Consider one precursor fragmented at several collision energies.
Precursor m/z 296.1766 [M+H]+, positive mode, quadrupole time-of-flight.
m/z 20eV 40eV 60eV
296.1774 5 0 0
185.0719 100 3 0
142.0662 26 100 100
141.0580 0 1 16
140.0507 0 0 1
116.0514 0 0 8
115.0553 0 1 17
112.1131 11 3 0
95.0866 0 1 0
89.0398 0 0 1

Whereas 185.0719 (C11H9N2O+) is the most intense fragment under gentle conditions, 142.0662 (C10H8N+) prevails under harsh ones.
Which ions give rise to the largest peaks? 185.0719 C11H9N2O+, 142.0662 C10H8N+, 141.0580 C10H7N+, 112.1131 C7H14N+
What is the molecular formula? C18H21N3O
Write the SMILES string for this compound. C=CC1CCN(C(=O)NCc2cccc3cccnc23)CC1
What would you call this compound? 4-ethenyl-N-[(quinolin-8-yl)methyl]piperidine-1-carboxamide
